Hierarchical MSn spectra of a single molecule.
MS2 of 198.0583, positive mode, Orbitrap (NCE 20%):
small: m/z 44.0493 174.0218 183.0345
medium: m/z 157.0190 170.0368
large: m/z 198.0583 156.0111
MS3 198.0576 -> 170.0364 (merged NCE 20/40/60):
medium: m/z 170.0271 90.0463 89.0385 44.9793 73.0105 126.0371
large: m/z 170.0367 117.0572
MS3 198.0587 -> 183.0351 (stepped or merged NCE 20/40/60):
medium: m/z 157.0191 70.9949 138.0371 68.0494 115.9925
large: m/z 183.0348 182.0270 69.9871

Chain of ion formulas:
C9H12NO2S+ -(CH3)-> C8H9NO2S+
Which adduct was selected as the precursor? [M+H]+
Candidate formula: C9H11NO2S
SMILES: Cc1nc(CC2CC2)sc1C(=O)O
